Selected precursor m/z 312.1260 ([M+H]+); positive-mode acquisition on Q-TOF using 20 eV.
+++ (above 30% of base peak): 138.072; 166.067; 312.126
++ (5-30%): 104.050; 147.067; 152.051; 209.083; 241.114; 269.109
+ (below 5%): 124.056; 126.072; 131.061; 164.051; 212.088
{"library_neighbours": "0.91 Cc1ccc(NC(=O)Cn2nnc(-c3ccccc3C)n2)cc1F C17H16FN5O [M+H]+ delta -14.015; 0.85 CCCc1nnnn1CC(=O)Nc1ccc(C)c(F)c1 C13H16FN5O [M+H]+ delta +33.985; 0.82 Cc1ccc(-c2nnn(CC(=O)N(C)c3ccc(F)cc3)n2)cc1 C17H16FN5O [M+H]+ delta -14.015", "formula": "C16H14FN5O", "groups": "amide, benzene ring, aryl fluoride", "smiles": "Cc1ccc(F)cc1NC(=O)Cn1nnc(-c2ccccc2)n1"}
